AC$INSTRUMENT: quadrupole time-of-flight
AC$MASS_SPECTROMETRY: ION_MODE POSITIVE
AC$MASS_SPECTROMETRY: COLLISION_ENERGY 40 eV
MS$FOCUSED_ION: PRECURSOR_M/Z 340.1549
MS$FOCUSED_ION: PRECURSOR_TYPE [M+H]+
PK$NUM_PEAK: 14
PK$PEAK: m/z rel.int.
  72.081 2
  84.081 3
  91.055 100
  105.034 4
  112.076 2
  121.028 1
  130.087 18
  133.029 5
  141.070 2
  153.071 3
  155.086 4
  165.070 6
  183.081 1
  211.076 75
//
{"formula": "C20H21NO4", "smiles": "c1cccc(C(=O)OCC(=O)N2CCCC2)c1OCc1ccccc1"}
